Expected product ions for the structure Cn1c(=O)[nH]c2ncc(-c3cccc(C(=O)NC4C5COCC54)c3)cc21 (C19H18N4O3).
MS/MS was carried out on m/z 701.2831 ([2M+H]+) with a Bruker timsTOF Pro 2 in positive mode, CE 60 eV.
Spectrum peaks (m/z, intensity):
[351.144, 100](C19H19N4O3+) [252.080, 50] [187.085, 2] [164.049, 2](C12H6N+) [127.077, 5] [100.123, 4] [83.050, 6](C5H7O+).
